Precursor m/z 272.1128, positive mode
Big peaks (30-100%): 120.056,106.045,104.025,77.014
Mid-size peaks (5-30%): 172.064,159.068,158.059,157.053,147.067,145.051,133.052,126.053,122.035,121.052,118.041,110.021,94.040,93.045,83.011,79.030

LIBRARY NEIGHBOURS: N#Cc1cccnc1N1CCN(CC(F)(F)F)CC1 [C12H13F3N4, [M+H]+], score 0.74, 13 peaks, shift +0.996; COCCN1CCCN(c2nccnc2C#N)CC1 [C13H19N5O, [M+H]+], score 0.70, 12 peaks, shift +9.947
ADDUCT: [M+H]+
CANDIDATE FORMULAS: C11H12F3N5 (+3.8 ppm), C9H18FNO7 (-4.5 ppm), C10H22FNO2S2 (-7.7 ppm); 20 CHNOPSFCl formulas within 10 ppm
FORMULA: C11H12F3N5
PRECURSOR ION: C11H13F3N5+
GROUPS: tertiary amine, nitrile, piperazine, trifluoromethyl
SMILES: N#Cc1cnc(N2CCN(CC(F)(F)F)CC2)cn1
NAME: 5-[4-(2,2,2-trifluoroethyl)piperazin-1-yl]pyrazine-2-carbonitrile
INSTRUMENT: Bruker timsTOF Pro 2
COLLISION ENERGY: 60 eV
CCS: 162.2
